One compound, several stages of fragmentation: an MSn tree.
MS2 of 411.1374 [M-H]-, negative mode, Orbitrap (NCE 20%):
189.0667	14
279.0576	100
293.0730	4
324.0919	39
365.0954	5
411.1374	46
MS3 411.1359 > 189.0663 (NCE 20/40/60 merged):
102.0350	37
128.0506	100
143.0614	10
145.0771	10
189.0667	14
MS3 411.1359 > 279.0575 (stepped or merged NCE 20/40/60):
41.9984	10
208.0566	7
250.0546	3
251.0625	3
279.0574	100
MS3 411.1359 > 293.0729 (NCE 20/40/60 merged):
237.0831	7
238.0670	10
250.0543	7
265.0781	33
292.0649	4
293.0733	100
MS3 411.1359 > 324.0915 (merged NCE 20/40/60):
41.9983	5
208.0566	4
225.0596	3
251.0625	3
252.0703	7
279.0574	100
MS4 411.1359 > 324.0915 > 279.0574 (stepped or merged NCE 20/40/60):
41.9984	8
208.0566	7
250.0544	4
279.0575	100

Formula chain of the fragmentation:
C22H20FN2O5- -(C6H12O3)-> C16H8FN2O2-
C22H20FN2O5- -(C5H10O3)-> C17H10FN2O2-
C22H20FN2O5- -(C4H7O2)-> C18H13FN2O3- -(C2H5O)-> C16H8FN2O2-
formula: C22H21FN2O5
smiles: c1(-c2ccc(F)cc2)cc(OCC(=O)OCC)c2cc(NC(=O)COC)ccc2n1
name: ETHYL 2-{[2-(4-FLUOROPHENYL)-6-(2-METHOXYACETAMIDO)QUINOLIN-4-YL]OXY}ACETATE
